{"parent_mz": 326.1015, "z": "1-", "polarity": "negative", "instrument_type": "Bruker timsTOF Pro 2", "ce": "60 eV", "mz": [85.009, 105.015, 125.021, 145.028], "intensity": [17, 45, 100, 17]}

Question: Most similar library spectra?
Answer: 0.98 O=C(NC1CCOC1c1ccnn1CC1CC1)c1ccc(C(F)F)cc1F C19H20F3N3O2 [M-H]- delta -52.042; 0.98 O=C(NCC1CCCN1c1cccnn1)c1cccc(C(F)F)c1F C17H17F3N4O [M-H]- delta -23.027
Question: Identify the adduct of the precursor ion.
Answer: [M-H]-
Question: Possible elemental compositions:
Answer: C16H16F3NO3 (+1.7 ppm), C13H26ClNO2S2 (-1.7 ppm), C13H21Cl2F2N3 (+2.2 ppm), C12H23Cl2N3O3 (-8.8 ppm), C11H14F5N5O (-9.4 ppm); 55 CHNOPSFCl formulas within 10 ppm
Question: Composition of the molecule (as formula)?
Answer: C16H16F3NO3
Question: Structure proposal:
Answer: C1CC2CC(C(=O)O)C1N(C(=O)c1ccc(C(F)F)cc1F)C2
